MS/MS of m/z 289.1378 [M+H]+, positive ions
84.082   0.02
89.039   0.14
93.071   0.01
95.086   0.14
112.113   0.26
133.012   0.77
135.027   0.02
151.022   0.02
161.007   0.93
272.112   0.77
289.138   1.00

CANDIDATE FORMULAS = C16H20N2OS (+3.1 ppm), C21H17F (-3.1 ppm), C15H22ClFO2 (+4.5 ppm), C11H20F4N2S (+7.6 ppm), C9H17FN8S (+8.4 ppm); 29 CHNOPSFCl formulas within 10 ppm
FORMULA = C16H20N2OS
FRAGMENTS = 272.112 C16H18NOS+; 161.007 C9H5OS+; 133.012 C8H5S+
SMILES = CC(N)C1CCCCN1C(=O)c1ccc2sccc2c1
INSTRUMENT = Bruker timsTOF Pro 2
COLLISION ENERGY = 20/40/60 eV combined
CCS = 172.6
